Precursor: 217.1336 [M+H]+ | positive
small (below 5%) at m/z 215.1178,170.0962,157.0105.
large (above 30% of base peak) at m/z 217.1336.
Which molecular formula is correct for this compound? C13H16N2O. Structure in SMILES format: Cc1ccc2c(c1)NC(=O)C21CCNCC1. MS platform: Orbitrap ID-X. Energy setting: NCE 20.
